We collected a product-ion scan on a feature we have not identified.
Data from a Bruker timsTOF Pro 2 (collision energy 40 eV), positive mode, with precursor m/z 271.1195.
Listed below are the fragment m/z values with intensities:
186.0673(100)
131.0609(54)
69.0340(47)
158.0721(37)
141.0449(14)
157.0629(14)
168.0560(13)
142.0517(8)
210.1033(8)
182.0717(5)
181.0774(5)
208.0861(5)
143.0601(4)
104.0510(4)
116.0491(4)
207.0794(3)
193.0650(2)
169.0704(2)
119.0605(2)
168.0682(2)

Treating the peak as [M+H]+ leaves a neutral of 271.1195 - 1.0073 = 270.1122 Da.
Note: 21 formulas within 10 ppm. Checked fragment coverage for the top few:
C14H14N4O2 +2.0 ppm, 100%
C11H15FN4O3 -2.2 ppm, 84%
C12H19N2O3P -4.1 ppm, 89%
C13H19ClN2O2 -4.7 ppm, 68%
Assigned: C14H14N4O2; ppm error +2.0; rings + double bonds 10.
Assigned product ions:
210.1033 C13H12N3+, loss of CH3NO2
208.0861 C13H10N3+, loss of CH5NO2
186.0673 C10H8N3O+, loss of C4H7NO
182.0717 C11H8N3+, loss of C3H7NO2
168.0560 C10H6N3+, loss of C4H9NO2
158.0721 C9H8N3+, loss of C5H7NO2
142.0517 C9H6N2+, loss of C5H9N2O2
141.0449 C9H5N2+, loss of C5H10N2O2
69.0340 C4H5O+, loss of C10H10N4O
Likely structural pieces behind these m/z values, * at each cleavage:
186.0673 *c1ccccc1-n1ccc(C(N)=O)n1
158.0721 *Nc1ccccc1-n1ccc(*)n1
142.0517 *c1ccn(-c2ccccc2*)n1
141.0449 *c1ccn(-c2ccccc2*)n1
ID: NC(=O)c1ccn(-c2ccccc2NC(=O)C2CC2)n1  FORMULA: C14H14N4O2
